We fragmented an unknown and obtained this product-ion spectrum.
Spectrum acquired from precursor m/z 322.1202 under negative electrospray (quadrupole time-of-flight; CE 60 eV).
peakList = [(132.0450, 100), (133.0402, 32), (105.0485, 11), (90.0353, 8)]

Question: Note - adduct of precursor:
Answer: [M-H]-
Question: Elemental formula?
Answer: C18H17N3O3
Question: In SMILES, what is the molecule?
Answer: Cc1ccc2oc(C(=O)Nc3ccc(NC(=O)CC)cc3)cc2n1
